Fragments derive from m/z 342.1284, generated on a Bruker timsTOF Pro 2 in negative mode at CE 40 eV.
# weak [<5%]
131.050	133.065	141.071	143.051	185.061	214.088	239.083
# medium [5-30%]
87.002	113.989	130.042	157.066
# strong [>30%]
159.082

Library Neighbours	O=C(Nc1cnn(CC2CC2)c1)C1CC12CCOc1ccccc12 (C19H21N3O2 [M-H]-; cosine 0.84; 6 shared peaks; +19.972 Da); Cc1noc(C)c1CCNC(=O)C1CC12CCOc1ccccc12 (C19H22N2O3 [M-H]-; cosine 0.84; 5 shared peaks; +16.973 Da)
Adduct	[M-H]-
Formula	C18H21N3O2S
Precursor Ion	C18H20N3O2S-
Smiles	CC(C)c1nnc(CNC(=O)C2CC23CCOc2ccccc23)s1
